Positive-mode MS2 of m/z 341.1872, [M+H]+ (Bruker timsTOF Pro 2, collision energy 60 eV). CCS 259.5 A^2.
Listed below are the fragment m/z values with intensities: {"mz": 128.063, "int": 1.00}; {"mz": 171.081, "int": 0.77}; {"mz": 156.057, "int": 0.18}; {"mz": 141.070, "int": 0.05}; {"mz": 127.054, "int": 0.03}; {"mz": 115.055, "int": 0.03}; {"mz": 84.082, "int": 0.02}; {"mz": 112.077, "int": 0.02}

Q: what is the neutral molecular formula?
C20H24N2O3
SMILES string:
C1CCC(C(=O)NCc2ccc3cc(OC)ccc3c2)CN1C(C)=O
Assigned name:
1-acetyl-N-[(6-methoxynaphthalen-2-yl)methyl]piperidine-3-carboxamide
